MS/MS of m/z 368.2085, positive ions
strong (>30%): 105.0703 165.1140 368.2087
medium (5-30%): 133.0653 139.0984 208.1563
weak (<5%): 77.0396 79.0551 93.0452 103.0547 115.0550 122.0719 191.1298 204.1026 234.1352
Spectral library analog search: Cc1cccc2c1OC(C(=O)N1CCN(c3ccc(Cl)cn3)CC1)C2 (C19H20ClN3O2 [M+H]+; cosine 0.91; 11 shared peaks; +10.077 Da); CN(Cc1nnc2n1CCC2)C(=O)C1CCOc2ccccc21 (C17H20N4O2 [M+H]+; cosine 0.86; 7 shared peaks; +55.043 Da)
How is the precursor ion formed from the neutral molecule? [M+H]+
Monoisotopic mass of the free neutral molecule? 367.2008
Which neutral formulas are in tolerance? C11H27FN9O2P (+0.8 ppm), C20H25N5O2 (+1.1 ppm), C12H29N7O4S (+2.9 ppm), C17H31F2NO3S (+5.3 ppm), C13H30FN7S2 (+6.6 ppm); 35 CHNOPSFCl formulas within 10 ppm
Identify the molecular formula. C20H25N5O2
Substructures: amide; benzene ring; piperazine; pyrimidine
Compound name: N,N-dimethyl-4-[4-(7-methyl-2,3-dihydro-1-benzofuran-2-carbonyl)piperazin-1-yl]pyrimidin-2-amine
Proposed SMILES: Cc1cccc2c1OC(C(=O)N1CCN(c3ccnc(N(C)C)n3)CC1)C2
Which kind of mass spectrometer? Bruker timsTOF Pro 2
Which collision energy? 20/40/60 eV combined
CCS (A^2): 183.2
